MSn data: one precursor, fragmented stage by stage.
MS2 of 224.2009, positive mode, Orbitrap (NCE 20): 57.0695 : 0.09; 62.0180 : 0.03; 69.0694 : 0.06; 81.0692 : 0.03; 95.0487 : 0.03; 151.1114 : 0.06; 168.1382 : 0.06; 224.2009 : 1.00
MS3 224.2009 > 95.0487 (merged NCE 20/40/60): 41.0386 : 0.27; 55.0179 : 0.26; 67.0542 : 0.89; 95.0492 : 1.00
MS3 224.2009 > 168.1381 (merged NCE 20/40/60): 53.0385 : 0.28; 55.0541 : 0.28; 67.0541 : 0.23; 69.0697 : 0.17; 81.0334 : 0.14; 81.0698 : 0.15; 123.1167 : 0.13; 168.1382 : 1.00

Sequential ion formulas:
C14H26NO+ -(C8H19N)-> C6H7O+
C14H26NO+ -(C4H8)-> C10H18NO+
Adduct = [M+H]+
Formula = C14H25NO
Smiles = CCCCCC=CC=CC(=O)NCC(C)C
Name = Pellitorine
Reported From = Piper longum, Zanthoxylum gilletii, Piper nigrum, Piper glaberrimum and 35 more
